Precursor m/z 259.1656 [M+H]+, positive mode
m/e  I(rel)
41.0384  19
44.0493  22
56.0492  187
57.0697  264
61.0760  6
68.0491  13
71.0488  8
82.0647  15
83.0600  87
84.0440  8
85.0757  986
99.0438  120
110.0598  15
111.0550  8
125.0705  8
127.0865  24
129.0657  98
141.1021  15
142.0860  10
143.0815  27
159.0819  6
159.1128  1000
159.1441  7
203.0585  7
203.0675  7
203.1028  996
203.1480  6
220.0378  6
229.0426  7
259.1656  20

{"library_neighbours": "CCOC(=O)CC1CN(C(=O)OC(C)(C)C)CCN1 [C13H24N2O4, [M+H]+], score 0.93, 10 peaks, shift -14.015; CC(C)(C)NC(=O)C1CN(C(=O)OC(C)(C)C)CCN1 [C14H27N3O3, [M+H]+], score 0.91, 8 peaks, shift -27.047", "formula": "C12H22N2O4", "neutral_losses": "C4H8 (butene) to 203.1028; C5H8O2 (a Boc group, as isobutene + CO2) to 159.1128", "diagnostic_ions": "57.0697 = butyl cation", "smiles": "COC(=O)CC1CN(C(=O)OC(C)(C)C)CCN1", "instrument": "Orbitrap ID-X", "collision_energy": "merged NCE 15/20/60"}
